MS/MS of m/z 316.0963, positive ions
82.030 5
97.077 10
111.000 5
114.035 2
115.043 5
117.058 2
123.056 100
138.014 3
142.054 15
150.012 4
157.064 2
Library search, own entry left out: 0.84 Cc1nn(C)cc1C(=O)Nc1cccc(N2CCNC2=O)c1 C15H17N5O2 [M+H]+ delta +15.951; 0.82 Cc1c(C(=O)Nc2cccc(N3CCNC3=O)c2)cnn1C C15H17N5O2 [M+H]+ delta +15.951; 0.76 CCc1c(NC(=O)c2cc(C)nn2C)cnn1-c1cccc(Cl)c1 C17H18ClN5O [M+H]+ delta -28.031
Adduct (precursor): [M+H]+
Top-ranked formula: C15H14ClN5O
Precursor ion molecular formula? C15H15ClN5O+
Identify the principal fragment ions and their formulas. 111.000 C6H4Cl+; 97.077 C5H9N2+
functional_groups: amide, benzene ring, pyrazole, aryl chloride
Which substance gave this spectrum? N-[1-(2-chlorophenyl)-1H-pyrazol-3-yl]-1,5-dimethyl-1H-pyrazole-4-carboxamide
Report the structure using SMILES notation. c1cccc(Cl)c1-n1ccc(NC(=O)c2cnn(C)c2C)n1
Which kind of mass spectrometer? Bruker timsTOF Pro 2
CE: 60 eV
Collision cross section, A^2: 173.2
